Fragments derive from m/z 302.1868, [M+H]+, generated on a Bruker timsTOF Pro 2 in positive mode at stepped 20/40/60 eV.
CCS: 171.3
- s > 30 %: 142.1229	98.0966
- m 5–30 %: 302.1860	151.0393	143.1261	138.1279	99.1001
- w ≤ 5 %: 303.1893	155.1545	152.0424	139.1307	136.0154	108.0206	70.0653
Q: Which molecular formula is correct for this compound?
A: C17H23N3O2
Q: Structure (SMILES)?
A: OCCC1CCCCN1Cc1nnc(Cc2ccccc2)o1
Q: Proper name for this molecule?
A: 2-{1-[(5-benzyl-1,3,4-oxadiazol-2-yl)methyl]piperidin-2-yl}ethan-1-ol
